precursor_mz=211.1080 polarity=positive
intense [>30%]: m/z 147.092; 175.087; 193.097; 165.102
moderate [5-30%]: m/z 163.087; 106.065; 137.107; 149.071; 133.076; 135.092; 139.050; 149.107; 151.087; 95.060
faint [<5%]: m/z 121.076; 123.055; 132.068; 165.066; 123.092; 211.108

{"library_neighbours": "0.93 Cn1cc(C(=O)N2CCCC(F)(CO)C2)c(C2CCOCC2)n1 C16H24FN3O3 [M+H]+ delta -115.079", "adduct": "[M+H]+", "formula": "C10H14N2O3", "neutral_losses": "H2O (water) to 193.097; H4O2 (two waters) to 175.087", "groups": "carboxylic acid, pyrazole", "smiles": "Cn1cc(C(=O)O)c(C2CCOCC2)n1", "instrument": "Orbitrap ID-X", "collision_energy": "30% (normalized)"}
